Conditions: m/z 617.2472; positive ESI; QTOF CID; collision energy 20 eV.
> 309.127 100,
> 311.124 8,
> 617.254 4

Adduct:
[2M+H]+
Proposed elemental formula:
C15H20N2O3S
Q: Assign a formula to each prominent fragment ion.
309.127 C15H21N2O3S+
